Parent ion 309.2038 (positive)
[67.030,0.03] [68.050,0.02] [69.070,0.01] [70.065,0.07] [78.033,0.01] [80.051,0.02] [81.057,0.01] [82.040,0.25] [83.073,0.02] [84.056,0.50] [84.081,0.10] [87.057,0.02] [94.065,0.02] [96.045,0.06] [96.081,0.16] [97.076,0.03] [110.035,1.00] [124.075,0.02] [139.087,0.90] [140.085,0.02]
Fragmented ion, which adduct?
[M+H]+
MolecularFormula:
C14H24N6O2
Peak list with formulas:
139.087 C7H11N2O+; 110.035 C4H4N3O+; 96.081 C6H10N+; 96.045 C5H6NO+; 84.081 C5H10N+; 84.056 C3H6N3+; 82.040 C3H4N3+; 70.065 C4H8N+
Class-specific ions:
84.081 = tetrahydropyridinium (piperidine type)
Resolved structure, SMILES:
CC(C)n1nccc1NC(=O)NC1CCN(CC(N)=O)CC1
MS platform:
Bruker timsTOF Pro 2
Collision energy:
60 eV
CCS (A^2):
177.0
